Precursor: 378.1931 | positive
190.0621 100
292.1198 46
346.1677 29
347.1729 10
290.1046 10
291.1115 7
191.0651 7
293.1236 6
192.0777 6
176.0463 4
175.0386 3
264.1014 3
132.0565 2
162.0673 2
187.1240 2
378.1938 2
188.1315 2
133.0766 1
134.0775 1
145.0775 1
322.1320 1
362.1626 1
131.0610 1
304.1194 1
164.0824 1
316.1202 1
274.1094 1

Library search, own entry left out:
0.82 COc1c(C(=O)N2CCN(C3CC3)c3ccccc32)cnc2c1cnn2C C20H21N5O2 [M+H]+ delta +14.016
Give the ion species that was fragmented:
[M+H]+
Neutral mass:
377.1852
What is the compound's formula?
C21H23N5O2
Fragment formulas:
346.1677 C20H20N5O+, 292.1198 C16H14N5O+, 190.0621 C9H8N3O2+
Predicted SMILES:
COc1c(C(=O)N2CCN(CC3CC3)c3ccccc32)cnc2c1cnn2C
Instrument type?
Bruker timsTOF Pro 2
Collision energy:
40 eV
Collision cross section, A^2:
189.6
